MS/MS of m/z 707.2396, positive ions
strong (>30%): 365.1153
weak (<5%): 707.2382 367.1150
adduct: [2M+Na]+
neutral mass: 342.1249
formula: C15H22N2O5S
instrument: Bruker timsTOF Pro 2
collision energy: 20 eV
ccs: 251.3
